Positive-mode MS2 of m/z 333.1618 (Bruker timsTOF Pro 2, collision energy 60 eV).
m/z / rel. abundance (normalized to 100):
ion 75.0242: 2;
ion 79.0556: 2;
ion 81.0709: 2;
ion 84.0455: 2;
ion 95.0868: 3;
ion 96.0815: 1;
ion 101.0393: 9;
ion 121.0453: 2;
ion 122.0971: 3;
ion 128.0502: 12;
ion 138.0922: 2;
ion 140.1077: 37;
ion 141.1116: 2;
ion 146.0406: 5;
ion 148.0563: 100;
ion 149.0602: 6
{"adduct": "[M+H]+", "formula": "C18H21FN2O3", "smiles": "O=C(O)CCC1CCCCN1C(=O)Cc1c[nH]c2cc(F)ccc12"}
